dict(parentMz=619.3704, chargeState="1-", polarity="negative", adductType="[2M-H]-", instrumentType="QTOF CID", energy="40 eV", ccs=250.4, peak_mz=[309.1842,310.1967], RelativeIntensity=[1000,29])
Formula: C16H26N2O4
